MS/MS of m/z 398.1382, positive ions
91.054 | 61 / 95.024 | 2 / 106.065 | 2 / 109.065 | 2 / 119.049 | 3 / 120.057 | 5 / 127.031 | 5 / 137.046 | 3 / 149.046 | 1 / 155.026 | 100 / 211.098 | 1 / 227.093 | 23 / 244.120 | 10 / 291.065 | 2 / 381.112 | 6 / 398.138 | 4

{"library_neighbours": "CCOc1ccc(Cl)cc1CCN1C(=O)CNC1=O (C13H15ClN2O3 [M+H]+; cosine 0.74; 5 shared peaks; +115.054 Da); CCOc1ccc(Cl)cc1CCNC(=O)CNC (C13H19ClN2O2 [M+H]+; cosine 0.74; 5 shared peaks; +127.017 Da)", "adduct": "[M+H]+", "candidate_formulas": "C13H25ClF4N3O2P (0.0 ppm), C20H20ClN5O2 (+0.9 ppm), C16H25ClFNO7 (+1.4 ppm), C18H21F6NS (+2.6 ppm), C18H16F5N5 (-4.2 ppm); 72 CHNOPSFCl formulas within 5 ppm", "formula": "C20H20ClN5O2", "fragments": "381.112 C20H18ClN4O2+, 244.120 C12H14N5O+, 227.093 C12H11N4O+, 155.026 C8H8ClO+, 91.054 C7H7+", "diagnostic_ions": "91.054 = benzyl/tropylium", "smiles": "NC(=O)c1cnc(NCCc2ccc(O)c(Cl)c2)nc1NCc1ccccc1", "instrument": "Orbitrap ID-X", "collision_energy": "NCE 45"}
